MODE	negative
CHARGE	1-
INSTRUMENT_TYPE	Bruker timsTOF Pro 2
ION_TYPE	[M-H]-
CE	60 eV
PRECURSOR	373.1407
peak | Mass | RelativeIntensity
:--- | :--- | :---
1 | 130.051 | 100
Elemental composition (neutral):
C19H22N2O6
Annotate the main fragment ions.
130.051 C5H8NO3-
Tentative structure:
Cc1noc(C)c1COc1ccc(CC(=O)N2CCOC(C(=O)O)C2)cc1
